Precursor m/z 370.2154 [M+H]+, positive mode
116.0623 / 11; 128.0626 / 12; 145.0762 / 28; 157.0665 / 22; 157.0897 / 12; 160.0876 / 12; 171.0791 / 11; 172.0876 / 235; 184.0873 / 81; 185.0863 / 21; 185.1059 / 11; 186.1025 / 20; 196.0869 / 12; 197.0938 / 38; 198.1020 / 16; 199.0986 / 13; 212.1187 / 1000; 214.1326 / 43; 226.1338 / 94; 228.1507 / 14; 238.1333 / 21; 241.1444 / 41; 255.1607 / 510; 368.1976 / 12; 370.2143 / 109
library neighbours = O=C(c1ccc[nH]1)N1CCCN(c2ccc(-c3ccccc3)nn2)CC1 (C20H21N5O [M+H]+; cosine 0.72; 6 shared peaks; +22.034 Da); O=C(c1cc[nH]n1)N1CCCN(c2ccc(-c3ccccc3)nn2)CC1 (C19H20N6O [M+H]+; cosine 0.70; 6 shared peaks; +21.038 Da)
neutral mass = 369.2077
formula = C19H24FN7
smiles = FCCn1ncnc1CN1Cc2cnn(-c3ccncc3)c2CC(C)(C)C1
instrument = Bruker timsTOF Pro 2
collision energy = 40 eV
ccs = 190.1
